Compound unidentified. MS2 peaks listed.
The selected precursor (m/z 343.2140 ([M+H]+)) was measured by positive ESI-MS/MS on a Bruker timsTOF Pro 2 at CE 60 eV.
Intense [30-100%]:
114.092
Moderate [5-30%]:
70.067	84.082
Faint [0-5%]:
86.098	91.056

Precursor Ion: C19H27N4O2+
Formula: C19H26N4O2
Name: N-{1-[2-(morpholin-4-yl)ethyl]-1H-pyrazol-3-yl}-2-phenylbutanamide
Smiles: CCC(C(=O)Nc1ccn(CCN2CCOCC2)n1)c1ccccc1
